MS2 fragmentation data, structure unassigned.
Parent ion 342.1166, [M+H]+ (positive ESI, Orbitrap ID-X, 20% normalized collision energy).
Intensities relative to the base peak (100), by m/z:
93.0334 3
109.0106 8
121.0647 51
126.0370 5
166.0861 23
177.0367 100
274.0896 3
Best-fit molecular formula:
C19H19NO3S
SMILES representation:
CC(Oc1ccccc1)C(=O)NCC(c1ccsc1)c1ccco1
